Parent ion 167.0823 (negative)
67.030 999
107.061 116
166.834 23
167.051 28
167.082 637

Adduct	[M-H]-
Neutral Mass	168.0899
Formula	C8H12N2O2
Rdbe	4
Smiles	CC(C)C(C(=O)O)n1ccnc1
Instrument	Orbitrap ID-X
Collision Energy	NCE 20/30/60 merged
